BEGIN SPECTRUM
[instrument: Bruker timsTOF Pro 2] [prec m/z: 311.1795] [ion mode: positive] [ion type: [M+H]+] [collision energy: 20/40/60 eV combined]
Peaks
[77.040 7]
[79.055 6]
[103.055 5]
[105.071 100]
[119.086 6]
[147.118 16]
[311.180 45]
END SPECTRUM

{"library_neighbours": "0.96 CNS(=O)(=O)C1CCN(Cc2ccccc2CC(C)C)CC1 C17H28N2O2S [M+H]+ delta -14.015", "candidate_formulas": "C24H22 (+0.2 ppm), C16H26N2O2S (+2.3 ppm), C15H31ClO2S (-3.6 ppm), C14H28FO4P (+4.2 ppm), C11H24F2N6S (-9.3 ppm); 24 CHNOPSFCl formulas within 10 ppm", "formula": "C16H26N2O2S", "fragments": "147.118 C11H15+; 105.071 C8H9+; 77.040 C6H5+", "diagnostic_ions": "77.040 = phenyl", "smiles": "CC(C)Cc1ccccc1CN1CCC(S(N)(=O)=O)CC1"}
